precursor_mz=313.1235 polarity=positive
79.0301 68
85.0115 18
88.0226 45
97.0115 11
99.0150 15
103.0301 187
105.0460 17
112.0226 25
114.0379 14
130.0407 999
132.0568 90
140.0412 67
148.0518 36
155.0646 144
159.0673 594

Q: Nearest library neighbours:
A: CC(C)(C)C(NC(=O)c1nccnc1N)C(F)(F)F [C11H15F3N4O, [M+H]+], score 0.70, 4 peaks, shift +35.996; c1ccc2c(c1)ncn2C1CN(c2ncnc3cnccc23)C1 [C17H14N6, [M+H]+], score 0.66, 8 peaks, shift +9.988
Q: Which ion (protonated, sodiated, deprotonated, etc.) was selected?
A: [M+H]+
Q: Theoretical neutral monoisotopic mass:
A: 312.1157
Q: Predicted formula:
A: C15H16N6S
Q: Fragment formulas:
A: 159.0673 C8H7N4+; 155.0646 C7H11N2S+; 140.0412 C6H8N2S+; 132.0568 C7H6N3+; 130.0407 C7H4N3+
Q: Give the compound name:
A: N,N-dimethyl-5-{pyrido[2,3-b]pyrazin-6-yl}-4H,5H,6H,7H-[1,3]thiazolo[5,4-c]pyridin-2-amine
Q: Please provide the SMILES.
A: CN(C)c1nc2c(s1)CN(c1ccc3nccnc3n1)CC2
Q: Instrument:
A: Bruker timsTOF Pro 2
Q: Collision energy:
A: 60 eV
Q: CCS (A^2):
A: 174.2
